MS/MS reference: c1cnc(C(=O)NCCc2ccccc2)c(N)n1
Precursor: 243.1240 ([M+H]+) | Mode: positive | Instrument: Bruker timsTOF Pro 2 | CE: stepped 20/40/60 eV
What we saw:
Tall (over 30%): [105.0707 [C8H9+] 94.0407 [C4H4N3+] 243.1245 [C13H15N4O+]]
Medium (5 to 30%): [122.0357 [C5H4N3O+] 77.0389 [C6H5+] 67.0294 79.0547 [C6H7+] 103.0549 [C8H7+]]
CCS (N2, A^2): 159.6
